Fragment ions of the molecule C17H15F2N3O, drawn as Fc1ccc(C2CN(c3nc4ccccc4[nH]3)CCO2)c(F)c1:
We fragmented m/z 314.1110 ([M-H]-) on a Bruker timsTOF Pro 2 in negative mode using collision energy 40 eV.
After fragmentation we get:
high [above 30% of base peak]: m/z 131.0505	158.0731	172.0886	223.0682	250.0799	276.0942
mid [5-30%]: m/z 93.0146	113.0212	132.0569	133.0416	144.0569	264.0953
CCS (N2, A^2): 174.3
